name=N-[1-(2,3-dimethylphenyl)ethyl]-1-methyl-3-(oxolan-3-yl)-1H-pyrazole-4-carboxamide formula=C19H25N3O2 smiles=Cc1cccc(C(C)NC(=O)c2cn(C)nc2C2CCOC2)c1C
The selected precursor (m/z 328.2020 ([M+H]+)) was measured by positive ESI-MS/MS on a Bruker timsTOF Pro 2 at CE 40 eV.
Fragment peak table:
**ABUNDANT** 133.1016 [C10H13+]
**LESS ABUNDANT** 105.0702 [C8H9+] 123.0924 [C7H11N2+] 131.0861 [C10H11+] 133.0766 [C8H9N2+] 151.0870 [C8H11N2O+] 179.0824 [C9H11N2O2+]
**LOW ABUNDANCE** 91.0547 [C7H7+] 92.0499 [C6H6N+] 95.0607 [C5H7N2+] 115.0546 [C9H7+] 117.0705 [C9H9+] 118.0779 [C9H10+] 123.0556 [C6H7N2O+] 149.0717 [C8H9N2O+]
